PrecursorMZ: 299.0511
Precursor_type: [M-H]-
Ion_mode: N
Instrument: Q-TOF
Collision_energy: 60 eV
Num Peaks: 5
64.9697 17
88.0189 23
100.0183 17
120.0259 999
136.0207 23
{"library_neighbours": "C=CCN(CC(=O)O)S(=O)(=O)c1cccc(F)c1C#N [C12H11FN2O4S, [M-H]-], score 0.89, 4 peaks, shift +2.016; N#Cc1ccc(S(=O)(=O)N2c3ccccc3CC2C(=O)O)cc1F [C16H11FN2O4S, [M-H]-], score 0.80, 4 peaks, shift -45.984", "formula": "C12H13FN2O4S", "fragments": "120.0259 C7H3FN-", "smiles": "CCCN(CC(=O)O)S(=O)(=O)c1ccc(F)cc1C#N"}
